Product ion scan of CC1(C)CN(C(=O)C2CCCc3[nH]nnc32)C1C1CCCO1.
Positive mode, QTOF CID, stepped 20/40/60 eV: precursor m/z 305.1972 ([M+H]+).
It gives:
> 156.139 / 1000 "C9H18NO+"
> 305.198 / 854 "C16H25N4O2+"
> 138.129 / 567 "C9H16N+"
> 179.094 / 395 "C8H11N4O+"
> 139.112 / 360 "C9H15O+"
> 94.066 / 359 "C6H8N+"
> 150.067 / 350 "C7H8N3O+"
> 97.065 / 114 "C6H9O+"
> 235.156 / 113 "C12H19N4O+"
> 277.192 / 93
